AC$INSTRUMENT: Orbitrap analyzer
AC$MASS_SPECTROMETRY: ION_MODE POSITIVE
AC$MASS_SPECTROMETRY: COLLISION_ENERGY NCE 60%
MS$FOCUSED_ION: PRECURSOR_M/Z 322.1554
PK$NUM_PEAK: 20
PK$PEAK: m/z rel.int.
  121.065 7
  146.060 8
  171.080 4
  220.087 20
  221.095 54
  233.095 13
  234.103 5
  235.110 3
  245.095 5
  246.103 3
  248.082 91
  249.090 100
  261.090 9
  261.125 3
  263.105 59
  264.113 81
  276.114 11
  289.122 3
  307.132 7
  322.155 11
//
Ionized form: [M+H]+. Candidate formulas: C13H24ClF4NO (-0.4 ppm), C19H19N3O2 (+1.2 ppm), C16H20FN3O3 (-2.3 ppm), C14H20ClN7 (+3.9 ppm); 18 CHNOPSFCl formulas within 5 ppm. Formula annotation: C19H19N3O2. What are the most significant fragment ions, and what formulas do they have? 307.132 C18H17N3O2+; 276.114 C17H14N3O+; 264.113 C16H14N3O+; 248.082 C15H10N3O+; 246.103 C16H12N3+; 234.103 C15H12N3+; 220.087 C14H10N3+. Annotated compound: 3-[2-(4-methoxyphenyl)-1H-imidazo[1,2-a]benzimidazol-1-yl]-1-propanol. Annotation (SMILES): COc1ccc(-c2cn3c4ccccc4nc3n2CCCO)cc1.
